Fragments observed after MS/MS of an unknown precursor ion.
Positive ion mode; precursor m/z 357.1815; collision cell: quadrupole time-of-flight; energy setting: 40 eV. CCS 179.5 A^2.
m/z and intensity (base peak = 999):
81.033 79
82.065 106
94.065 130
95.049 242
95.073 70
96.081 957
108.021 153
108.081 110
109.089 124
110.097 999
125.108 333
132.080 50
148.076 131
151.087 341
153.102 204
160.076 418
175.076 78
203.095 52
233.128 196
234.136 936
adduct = [M+H]+
formula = C20H24N2O4
groups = amide; methoxy; tertiary amine; benzene ring; pyrrolidine; furan
smiles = COc1ccccc1OCc1ccc(C(=O)N2CC3CCN(C)C3C2)o1
